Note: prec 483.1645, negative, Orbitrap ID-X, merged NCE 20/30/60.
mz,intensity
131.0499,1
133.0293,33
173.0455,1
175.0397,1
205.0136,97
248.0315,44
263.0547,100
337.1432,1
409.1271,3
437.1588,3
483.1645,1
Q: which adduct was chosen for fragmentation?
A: [M+HCOO]-
Q: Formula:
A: C25H26O7
Q: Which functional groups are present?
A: ester; lactone; phenol; methoxy; benzene ring; prenyl
Q: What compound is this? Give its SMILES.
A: COC(=O)C1(Cc2ccc(O)c(CC=C(C)C)c2)OC(=O)C(OC)=C1c1ccc(O)cc1
Q: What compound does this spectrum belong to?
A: 2-O-methylbutyrolactone I
Q: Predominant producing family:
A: Trichocomaceae
